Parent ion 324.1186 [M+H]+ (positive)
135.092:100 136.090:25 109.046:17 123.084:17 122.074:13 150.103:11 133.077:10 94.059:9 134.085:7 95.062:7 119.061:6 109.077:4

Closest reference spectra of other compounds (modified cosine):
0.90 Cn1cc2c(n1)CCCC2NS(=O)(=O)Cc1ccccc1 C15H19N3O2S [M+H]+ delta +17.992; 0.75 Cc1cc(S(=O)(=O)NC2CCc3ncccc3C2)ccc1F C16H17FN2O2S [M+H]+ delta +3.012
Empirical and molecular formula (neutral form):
C15H18FN3O2S
Note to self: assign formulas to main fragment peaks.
109.046 C7H6F+
In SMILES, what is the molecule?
Cn1ncc2c1CCCC2NS(=O)(=O)Cc1ccccc1F
Instrument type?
Bruker timsTOF Pro 2
CE:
40 eV
Collision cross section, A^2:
172.3
